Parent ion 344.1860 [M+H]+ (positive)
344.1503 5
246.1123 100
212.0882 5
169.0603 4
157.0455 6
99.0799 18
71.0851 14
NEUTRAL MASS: 343.1784
FORMULA: C20H25NO4
RDBE: 9
SMILES: CCCCCC(=O)Oc1ccccc1N1C(=O)C2CCCCC2C1=O
INSTRUMENT: Orbitrap ID-X
COLLISION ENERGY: NCE 20
